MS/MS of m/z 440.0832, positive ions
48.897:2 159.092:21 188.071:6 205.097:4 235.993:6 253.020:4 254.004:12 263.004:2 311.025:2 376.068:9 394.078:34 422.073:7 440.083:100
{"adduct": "[M+H]+", "neutral_mass": "439.0757", "formula": "C22H18ClN3O3S", "fragments": "394.078 C21H17ClN3OS+; 376.068 C21H15ClN3S+; 159.092 C10H11N2+", "instrument": "Orbitrap ID-X", "collision_energy": "15% (normalized)"}
